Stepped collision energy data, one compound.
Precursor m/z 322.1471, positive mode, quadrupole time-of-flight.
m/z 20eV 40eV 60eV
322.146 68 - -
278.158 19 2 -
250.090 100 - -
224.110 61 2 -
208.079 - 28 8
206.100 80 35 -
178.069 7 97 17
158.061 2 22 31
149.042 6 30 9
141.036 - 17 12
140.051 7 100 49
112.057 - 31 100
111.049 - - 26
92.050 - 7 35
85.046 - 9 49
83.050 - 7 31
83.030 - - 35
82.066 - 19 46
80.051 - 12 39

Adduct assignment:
[M+H]+
Which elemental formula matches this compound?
C14H21F2NO5
Give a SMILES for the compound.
CCOC(=O)C(F)(F)C1(O)CCN(C(=O)OCC2CC2)CC1
